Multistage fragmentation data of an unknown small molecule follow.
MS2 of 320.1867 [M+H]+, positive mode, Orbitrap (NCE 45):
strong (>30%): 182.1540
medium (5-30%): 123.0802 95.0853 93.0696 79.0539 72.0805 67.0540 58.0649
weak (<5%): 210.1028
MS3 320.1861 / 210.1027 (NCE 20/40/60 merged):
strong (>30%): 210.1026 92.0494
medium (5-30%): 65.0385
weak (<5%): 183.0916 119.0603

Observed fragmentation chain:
C18H26NO4+, minus C3H12NO3 gives C15H14O+
1. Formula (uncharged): C18H25NO4
2. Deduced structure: O=C(O)c1ccccc1OCCN1CCCC2(CCOCC2)C1
3. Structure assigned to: 2-(2-{9-oxa-2-azaspiro[5.5]undecan-2-yl}ethoxy)benzoic acid
